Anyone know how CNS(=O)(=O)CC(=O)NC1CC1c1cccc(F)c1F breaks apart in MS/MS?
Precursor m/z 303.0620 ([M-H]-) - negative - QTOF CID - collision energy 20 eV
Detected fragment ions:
[78.9855,10%][CH3O2S-] [86.0235,2%] [92.9883,10%][CH3NO2S-] [108.0122,100%][C2H6NO2S-] [188.0481,3%] [303.0618,7%][C12H13F2N2O3S-]
CCS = 175.2
